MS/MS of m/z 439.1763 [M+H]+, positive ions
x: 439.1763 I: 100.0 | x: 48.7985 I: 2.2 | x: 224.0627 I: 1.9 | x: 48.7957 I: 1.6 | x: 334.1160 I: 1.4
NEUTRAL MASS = 438.1692
CANDIDATE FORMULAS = C26H22N4O3 (-0.4 ppm), C15H33ClFN2O7P (-1.8 ppm), C17H31ClN4O5S (-3.1 ppm); 100 CHNOPSFCl formulas within 5 ppm
FORMULA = C26H22N4O3
SMILES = Cc1noc(C)c1-c1cnc2c(-c3ccc(C(=O)O)cc3)cn(C(C)c3ccccn3)c2c1
INSTRUMENT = Orbitrap ID-X
COLLISION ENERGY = 20% (normalized)
